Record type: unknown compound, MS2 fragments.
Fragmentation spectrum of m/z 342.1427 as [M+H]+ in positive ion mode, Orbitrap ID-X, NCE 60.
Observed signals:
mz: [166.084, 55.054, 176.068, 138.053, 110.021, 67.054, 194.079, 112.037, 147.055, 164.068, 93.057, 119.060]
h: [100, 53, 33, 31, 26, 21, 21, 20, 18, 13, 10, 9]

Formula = C16H18F3N3O2
Smiles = O=C1CN(C(=O)C2CCN(CC(F)(F)F)CC2)c2ccccc2N1
